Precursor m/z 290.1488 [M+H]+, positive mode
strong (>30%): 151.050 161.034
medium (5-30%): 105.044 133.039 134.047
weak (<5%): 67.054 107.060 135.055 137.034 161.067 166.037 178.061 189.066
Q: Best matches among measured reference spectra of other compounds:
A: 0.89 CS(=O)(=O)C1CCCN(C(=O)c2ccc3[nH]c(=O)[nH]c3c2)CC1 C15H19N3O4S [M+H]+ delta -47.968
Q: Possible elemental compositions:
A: C9H20N7O2P (-0.3 ppm), C12H23ClF3NO (-1.7 ppm), C15H19N3O3 (-3.9 ppm), C13H18F3N3O (+4.6 ppm); 11 CHNOPSFCl formulas within 5 ppm
Q: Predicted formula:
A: C15H19N3O3
Q: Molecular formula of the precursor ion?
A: C15H20N3O3+
Q: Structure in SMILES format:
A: CCOc1nc2ccc(C(=O)NCC3CCCO3)cc2[nH]1
Q: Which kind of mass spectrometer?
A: Orbitrap ID-X
Q: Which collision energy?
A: NCE 60%
